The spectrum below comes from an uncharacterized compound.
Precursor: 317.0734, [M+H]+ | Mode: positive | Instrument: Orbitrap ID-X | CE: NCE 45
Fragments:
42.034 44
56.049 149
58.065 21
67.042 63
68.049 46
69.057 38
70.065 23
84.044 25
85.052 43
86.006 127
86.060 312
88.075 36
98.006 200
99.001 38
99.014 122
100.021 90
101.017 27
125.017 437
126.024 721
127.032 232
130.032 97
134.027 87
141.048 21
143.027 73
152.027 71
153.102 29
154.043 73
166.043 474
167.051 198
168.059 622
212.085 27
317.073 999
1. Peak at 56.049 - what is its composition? C3H6N+
2. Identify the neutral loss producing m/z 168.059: C4H7NO3S
3. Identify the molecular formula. C11H16N4O3S2
4. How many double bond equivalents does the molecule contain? 6
5. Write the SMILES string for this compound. CCc1nc2sc(C)nn2c1S(=O)(=O)N1CCOCC1
6. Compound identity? 4-({6-ETHYL-2-METHYLIMIDAZO[2,1-B][1,3,4]THIADIAZOL-5-YL}SULFONYL)MORPHOLINE
